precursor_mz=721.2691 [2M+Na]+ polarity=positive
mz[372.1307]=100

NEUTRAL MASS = 349.1402
FORMULA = C18H18F3N3O
INSTRUMENT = Bruker timsTOF Pro 2
COLLISION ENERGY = 20 eV
CCS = 260.4
